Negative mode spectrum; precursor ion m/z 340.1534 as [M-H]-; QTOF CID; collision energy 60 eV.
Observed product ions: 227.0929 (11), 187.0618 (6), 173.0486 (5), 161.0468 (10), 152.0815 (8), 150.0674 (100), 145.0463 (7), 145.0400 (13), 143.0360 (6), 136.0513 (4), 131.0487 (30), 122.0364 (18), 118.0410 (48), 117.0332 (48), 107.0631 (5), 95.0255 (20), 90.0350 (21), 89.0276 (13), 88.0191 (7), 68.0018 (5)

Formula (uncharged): C16H19N7O2. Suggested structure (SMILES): CN(C)c1noc(C2CCN(C(=O)c3cccc4nn[nH]c34)CC2)n1.
